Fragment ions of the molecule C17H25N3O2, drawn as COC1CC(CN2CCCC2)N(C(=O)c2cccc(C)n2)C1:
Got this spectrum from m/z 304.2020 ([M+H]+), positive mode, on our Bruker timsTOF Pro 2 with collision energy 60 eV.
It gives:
strong (>30%): 92.050
medium (5-30%): 106.065 161.072
weak (<5%): 93.058 120.082 133.076 134.062 233.129
